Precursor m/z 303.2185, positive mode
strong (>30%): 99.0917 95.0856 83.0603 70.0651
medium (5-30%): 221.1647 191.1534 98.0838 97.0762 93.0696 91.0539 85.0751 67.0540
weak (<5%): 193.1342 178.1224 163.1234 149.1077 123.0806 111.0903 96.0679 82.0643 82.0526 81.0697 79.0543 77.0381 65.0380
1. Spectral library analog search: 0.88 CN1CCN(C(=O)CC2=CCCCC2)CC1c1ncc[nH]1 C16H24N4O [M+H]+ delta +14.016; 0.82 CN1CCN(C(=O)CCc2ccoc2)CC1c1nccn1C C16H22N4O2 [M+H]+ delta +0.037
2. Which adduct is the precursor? [M+H]+
3. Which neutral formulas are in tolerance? C17H26N4O (+1.9 ppm), C14H27FN4O2 (-1.9 ppm), C17H34S2 (+3.4 ppm), C16H30O5 (+6.3 ppm), C14H30N4OS (-9.3 ppm); 9 CHNOPSFCl formulas within 10 ppm
4. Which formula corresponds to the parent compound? C17H26N4O
5. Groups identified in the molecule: amide, tertiary amine, piperazine, imidazole
6. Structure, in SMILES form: C(C(=O)N1CCN(C)C(c2nccn2C)C1)C1=CCCCC1
7. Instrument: Bruker timsTOF Pro 2
8. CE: 60 eV
9. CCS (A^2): 169.9
